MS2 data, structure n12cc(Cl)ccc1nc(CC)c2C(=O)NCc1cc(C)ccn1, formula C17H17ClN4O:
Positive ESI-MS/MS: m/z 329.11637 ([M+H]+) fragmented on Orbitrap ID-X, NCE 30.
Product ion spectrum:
149.07103;100[C8H9N2O+] 181.05295;57[C9H10ClN2+] 207.03229;56[C10H8ClN2O+] 124.07571;22
